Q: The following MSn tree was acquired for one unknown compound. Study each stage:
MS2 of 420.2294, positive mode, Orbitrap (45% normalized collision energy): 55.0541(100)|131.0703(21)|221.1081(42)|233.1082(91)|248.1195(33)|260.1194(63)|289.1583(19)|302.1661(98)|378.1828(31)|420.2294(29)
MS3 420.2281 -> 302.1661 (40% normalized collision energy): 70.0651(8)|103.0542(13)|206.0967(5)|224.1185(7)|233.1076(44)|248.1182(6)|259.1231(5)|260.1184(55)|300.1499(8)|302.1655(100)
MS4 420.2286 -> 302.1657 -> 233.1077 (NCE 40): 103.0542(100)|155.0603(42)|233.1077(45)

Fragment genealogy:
C25H30N3O3+ -(C5H10O3)-> C20H20N3+ -(C4H7N)-> C16H13N2+
Precursor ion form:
[M+H]+
Molecular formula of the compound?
C25H29N3O3
Structural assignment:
CC(C)N(CCCCOCC(=O)O)c1cnc(-c2ccccc2)c(-c2ccccc2)n1
